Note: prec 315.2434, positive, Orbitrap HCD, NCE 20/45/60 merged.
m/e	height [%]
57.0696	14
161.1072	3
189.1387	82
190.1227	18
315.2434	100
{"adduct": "[M+H]+", "neutral_mass": "314.2358", "candidate_formulas": "C20H30N2O (+1.0 ppm), C10H28F2N8O (+2.3 ppm), C17H31FN2O2 (-2.7 ppm), C18H35O2P (-4.3 ppm), C19H35ClO (-4.8 ppm)", "formula": "C20H30N2O", "fragments": "189.1387 C12H17N2+; 57.0696 C4H9+", "diagnostic_ions": "57.0696 = butyl cation", "rdbe": "7", "class": "Organonitrogen compounds / N-arylamides", "name": "N-{1H,2H,3H,5H,6H,7H,8H-CYCLOPENTA[B]QUINOLIN-9-YL}-2-PROPYLPENTANAMIDE", "smiles": "c12nc3c(c(NC(=O)C(CCC)CCC)c1CCC2)CCCC3"}
